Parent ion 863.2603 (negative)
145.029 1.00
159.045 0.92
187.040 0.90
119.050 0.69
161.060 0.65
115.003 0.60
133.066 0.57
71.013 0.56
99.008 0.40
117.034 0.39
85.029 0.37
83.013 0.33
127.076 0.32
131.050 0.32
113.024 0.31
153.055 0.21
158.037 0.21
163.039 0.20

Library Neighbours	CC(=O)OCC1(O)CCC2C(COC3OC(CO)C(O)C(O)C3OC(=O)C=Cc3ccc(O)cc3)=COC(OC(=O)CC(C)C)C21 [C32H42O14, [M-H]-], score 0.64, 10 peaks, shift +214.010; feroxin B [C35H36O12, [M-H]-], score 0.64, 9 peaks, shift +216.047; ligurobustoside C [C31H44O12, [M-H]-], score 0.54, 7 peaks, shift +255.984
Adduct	[M-H]-
Formula	C40H48O21
Precursor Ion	C40H47O21-
Class	Pentacarboxylic acids and derivatives
Smiles	CC(C)CC1(C(=O)OCc2ccc(OC3OC(CO)C(O)C(O)C3O)cc2)CC(=O)OC(C(=O)O)CC(=O)OCC2OC(O1)C(OC(=O)C=Cc1ccc(O)cc1)C(O)C2O
Instrument	Orbitrap ID-X
Collision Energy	NCE 60
